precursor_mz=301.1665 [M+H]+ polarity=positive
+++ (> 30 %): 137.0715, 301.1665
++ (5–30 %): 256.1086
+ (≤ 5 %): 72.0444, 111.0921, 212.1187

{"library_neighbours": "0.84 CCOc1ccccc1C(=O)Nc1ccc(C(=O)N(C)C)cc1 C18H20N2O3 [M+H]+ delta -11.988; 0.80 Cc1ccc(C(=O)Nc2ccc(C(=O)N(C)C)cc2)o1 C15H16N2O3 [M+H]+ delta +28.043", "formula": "C16H20N4O2", "neutral_losses": "C2H7N (dimethylamine or ethylamine) to 256.1086", "smiles": "Cc1nn(C)c(C)c1C(=O)Nc1ccc(C(=O)N(C)C)cc1", "name": "N-[4-(dimethylcarbamoyl)phenyl]-1,3,5-trimethyl-1H-pyrazole-4-carboxamide", "instrument": "Bruker timsTOF Pro 2", "collision_energy": "stepped 20/40/60 eV", "ccs": "179.4"}
